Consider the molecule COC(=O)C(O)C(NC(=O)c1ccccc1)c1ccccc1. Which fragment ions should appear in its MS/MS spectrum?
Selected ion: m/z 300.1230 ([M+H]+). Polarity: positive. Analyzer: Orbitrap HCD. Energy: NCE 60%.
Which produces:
INTENSE (>30%): 91.0541 [C7H7+], 95.0490, 105.0333 [C7H5O+] | MODERATE (5-30%): 44.0130 [CH2NO+], 77.0384 [C6H5+], 79.0540 [C6H7+], 122.0600 [C7H8NO+] | FAINT (<5%): 53.0385, 119.0491 [C8H7O+]
